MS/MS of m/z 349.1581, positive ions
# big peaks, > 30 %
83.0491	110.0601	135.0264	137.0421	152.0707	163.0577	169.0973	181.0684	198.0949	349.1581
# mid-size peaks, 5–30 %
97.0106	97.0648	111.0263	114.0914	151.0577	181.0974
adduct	[M+H]+
formula	C18H24N2O3S
groups	amide, thiophene
smiles	Cc1noc(C)c1CCC(=O)NCC1(c2ccsc2)CCOCC1
instrument	Orbitrap ID-X
collision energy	NCE 30
